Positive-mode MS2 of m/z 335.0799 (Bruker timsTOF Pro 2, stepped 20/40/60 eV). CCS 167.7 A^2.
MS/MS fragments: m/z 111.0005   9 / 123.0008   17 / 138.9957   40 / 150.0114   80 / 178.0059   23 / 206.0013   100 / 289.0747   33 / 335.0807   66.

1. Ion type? [M+H]+
2. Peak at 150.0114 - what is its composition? C8H5ClN+
3. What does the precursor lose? CH2O2 (formic acid (or H2O + CO)) to 289.0747
4. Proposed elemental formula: C16H15ClN2O4
5. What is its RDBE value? 10
6. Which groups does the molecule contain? carboxylic acid; amide; benzene ring; pyrrolidine; aryl chloride
7. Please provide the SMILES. CC1(C(=O)O)CCN(C(=O)c2ncoc2-c2ccccc2Cl)C1
